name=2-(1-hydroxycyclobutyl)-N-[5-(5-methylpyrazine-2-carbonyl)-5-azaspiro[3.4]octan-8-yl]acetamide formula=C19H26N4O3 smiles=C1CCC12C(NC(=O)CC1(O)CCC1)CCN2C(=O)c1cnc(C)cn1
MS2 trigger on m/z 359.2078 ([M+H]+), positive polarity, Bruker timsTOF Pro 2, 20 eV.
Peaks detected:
93.072 3%; 110.097 56%; 136.077 4%; 138.066 3%; 138.070 3%; 150.069 4%; 152.109 5%; 204.139 17%; 222.149 25%; 230.128 45%; 247.150 5%; 247.154 7%; 248.138 3%; 289.167 3%; 341.195 11%; 359.209 100%
CCS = 185.6
